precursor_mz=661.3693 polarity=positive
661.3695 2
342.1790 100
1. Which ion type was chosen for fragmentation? [2M+Na]+
2. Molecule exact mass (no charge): 319.1896
3. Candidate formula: C17H25N3O3
4. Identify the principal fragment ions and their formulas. 342.1790 C17H25N3NaO3+
5. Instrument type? Bruker timsTOF Pro 2
6. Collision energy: 20/40/60 eV combined
7. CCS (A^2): 260.7
